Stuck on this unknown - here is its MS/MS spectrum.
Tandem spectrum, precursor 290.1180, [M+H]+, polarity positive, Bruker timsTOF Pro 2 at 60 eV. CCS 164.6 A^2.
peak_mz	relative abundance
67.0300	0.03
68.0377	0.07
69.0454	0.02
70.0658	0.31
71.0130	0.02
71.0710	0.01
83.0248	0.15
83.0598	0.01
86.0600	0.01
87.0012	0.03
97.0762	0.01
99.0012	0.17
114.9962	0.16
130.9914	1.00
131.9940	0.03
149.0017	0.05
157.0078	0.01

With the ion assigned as [M+H]+, the free molecule has mass 290.1180 - 1.0073 = 289.1107.
The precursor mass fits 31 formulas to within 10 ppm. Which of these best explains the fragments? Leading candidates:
C11H17ClFN5O +0.5 ppm, 99%
C10H17FN5O2P +1.2 ppm, 100%
C11H19N3O4S +3.8 ppm, 99%
C9H16FN7OS -4.8 ppm, 96%
C9H21FNO6P +5.8 ppm, 93%
Equal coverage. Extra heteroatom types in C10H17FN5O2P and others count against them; C11H19N3O4S stands (+3.8 ppm, RDBE 4).
Working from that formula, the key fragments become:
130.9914 C3H3N2O2S+, loss of C8H17NO2
114.9962 C3H3N2OS+, loss of C8H17NO3
99.0012 C3H3N2S+, loss of C8H17NO4
87.0012 C2H3N2S+, loss of C9H17NO4
70.0658 C4H8N+, loss of C7H12N2O4S
68.0377 C3H4N2+, loss of C8H16NO4S
67.0300 C3H3N2+, loss of C8H17NO4S
Here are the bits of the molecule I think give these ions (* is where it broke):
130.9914 *n1nccc1S(*)(=O)=O
68.0377 *c1ccnn1*
67.0300 *c1ccnn1*
The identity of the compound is CCn1nccc1S(=O)(=O)NC(CC(C)C)C(=O)O, formula C11H19N3O4S.
